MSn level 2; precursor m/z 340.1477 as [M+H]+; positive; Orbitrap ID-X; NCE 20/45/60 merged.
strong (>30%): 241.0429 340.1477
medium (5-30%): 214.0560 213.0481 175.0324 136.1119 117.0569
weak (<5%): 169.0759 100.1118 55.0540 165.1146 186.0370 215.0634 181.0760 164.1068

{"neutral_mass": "339.1405", "formula": "C19H21N3OS", "precursor_ion": "C19H22N3OS+", "fragments": "241.0429 C13H9N2OS+; 214.0560 C12H10N2S+; 213.0481 C12H9N2S+; 100.1118 C6H14N+", "smiles": "CC1CCN(C(=O)Cc2csc3nc(-c4ccccc4)cn23)CC1"}
